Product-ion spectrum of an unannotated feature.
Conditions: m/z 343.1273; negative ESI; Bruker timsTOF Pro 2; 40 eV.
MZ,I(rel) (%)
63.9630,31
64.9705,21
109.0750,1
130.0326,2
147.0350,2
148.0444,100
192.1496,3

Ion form [M-H]-; neutral M computed as 343.1273 + 1.0073 = 344.1346.
10 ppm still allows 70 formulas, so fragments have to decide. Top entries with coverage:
C14H24N4O2S2 +1.5 ppm, 100%
C11H25FN4O3S2 -1.8 ppm, 98%
C12H26FN2O4PS +3.1 ppm, 99%
C11H22F2N4O4S +4.6 ppm, 100%
Candidate C14H24N4O2S2 preferred (+1.5 ppm, RDBE 5); candidates such as C11H22F2N4O4S achieve the same coverage only with more heteroatom kinds.
Going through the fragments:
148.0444 C5H10NO2S-, loss of C9H13N3S
64.9705 HO2S-, loss of C14H22N4S
63.9630 O2S-, loss of C14H23N4S
Proposed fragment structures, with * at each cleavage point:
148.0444 *S(=O)(=O)NC1CCCC1
Final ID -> CCc1nsc(N2CCCC(S(=O)(=O)NC3CCCC3)C2)n1 | C14H24N4O2S2
